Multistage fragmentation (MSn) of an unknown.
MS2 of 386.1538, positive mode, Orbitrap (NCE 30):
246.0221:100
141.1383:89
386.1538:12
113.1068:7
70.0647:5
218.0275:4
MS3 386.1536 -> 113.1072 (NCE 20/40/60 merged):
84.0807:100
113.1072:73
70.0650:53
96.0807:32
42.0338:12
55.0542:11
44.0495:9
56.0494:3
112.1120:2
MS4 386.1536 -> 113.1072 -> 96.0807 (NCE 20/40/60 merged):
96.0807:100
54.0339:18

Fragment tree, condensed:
C20H24N3O3S+ -(C14H11NO3S)-> C6H13N2+ -(H3N)-> C6H10N+
How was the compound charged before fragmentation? [M+H]+. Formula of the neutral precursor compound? C20H23N3O3S. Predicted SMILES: c1(CC(=O)N2CCC(N3CCCC3)C2)csc(-c2ccc3c(c2)OCO3)n1.
